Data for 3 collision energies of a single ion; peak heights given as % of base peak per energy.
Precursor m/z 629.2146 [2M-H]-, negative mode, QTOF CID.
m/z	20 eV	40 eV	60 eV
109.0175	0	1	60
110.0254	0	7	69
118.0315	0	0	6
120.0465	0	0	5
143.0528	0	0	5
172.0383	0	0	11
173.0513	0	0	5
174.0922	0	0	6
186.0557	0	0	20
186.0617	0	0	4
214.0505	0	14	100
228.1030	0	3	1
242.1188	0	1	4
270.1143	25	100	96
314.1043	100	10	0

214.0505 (C12H8NO3-) becomes the base peak at high energy, while 314.1043 (C17H16NO5-) holds that role at low energy.
{"fragments": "314.1043 C17H16NO5-, 270.1143 C16H16NO3-, 214.0505 C12H8NO3-, 186.0557 C11H8NO2-, 110.0254 C5H4NO2-, 109.0175 C5H3NO2-", "formula": "C17H17NO5", "smiles": "CC1(C)CC(NC(=O)c2ccc(C(=O)O)o2)c2ccccc2O1"}
